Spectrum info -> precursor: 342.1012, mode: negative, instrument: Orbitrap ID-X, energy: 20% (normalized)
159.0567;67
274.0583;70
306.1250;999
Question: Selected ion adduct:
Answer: [M+Cl]-
Question: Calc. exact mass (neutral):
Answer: 307.1321
Question: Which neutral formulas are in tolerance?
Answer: C18H17N3O2 (-0.9 ppm), C9H19FN7O2P (-1.3 ppm), C11H17N9S (-3.1 ppm), C13H17F4N3O (+3.3 ppm); 16 CHNOPSFCl formulas within 5 ppm
Question: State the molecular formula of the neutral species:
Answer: C18H17N3O2
Question: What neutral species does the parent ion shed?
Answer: ClH (hydrogen chloride) to 306.1250
Question: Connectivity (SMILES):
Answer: Cc1ccc(C)c(NC(=O)Cn2cnc3ccccc3c2=O)c1
Question: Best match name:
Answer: N-(2,5-dimethylphenyl)-2-(4-oxo-3(4H)-quinazolinyl)acetamide
